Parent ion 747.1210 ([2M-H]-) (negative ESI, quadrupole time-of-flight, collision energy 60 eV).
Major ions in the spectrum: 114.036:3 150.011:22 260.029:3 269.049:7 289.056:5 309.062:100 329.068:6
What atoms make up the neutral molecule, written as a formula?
C16H14ClF3N2O3
Fragmentation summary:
269.049 C15H10ClN2O-; 150.011 C8H5ClN-
In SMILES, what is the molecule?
O=C(Cn1ccc2ccc(Cl)cc21)N1CCC(C(=O)O)(C(F)(F)F)C1
